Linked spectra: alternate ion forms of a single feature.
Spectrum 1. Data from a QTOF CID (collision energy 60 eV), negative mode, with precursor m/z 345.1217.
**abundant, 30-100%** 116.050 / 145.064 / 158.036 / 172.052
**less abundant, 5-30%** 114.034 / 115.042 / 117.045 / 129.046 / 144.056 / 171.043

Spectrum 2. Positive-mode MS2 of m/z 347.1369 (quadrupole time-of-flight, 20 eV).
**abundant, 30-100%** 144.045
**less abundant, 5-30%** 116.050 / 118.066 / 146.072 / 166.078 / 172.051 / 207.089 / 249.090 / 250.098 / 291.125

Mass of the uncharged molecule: 346.1290 from 345.1217 as [M-H]-, 346.1296 from 347.1369 as [M+H]+.
1. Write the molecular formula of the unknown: C17H14N8O
2. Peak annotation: from the [M+H]+ precursor, 172.051 C9H6N3O+, 146.072 C8H8N3+, 118.066 C8H8N+, 116.050 C8H6N+
3. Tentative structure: Cc1cc(NC(=O)c2ccc(-n3ccnn3)cc2)ccc1-n1cnnn1
